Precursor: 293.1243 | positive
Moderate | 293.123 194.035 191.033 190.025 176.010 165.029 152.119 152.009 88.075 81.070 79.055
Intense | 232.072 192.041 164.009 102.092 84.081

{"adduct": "[M+H]+", "neutral_mass": "292.1169", "formula": "C11H18F2N4OS", "fragments": "232.072 C9H12F2N3S+, 192.041 C6H8F2N3S+, 190.025 C6H6F2N3S+, 164.009 C4H4F2N3S+, 152.009 C3H4F2N3S+, 102.092 C5H12NO+, 84.081 C5H10N+, 79.055 C6H7+", "rdbe": "4", "smiles": "CC1CN(c2nnc(C(F)F)s2)CC(C)N1CCO", "instrument": "Bruker timsTOF Pro 2", "collision_energy": "40 eV", "ccs": "165.3"}
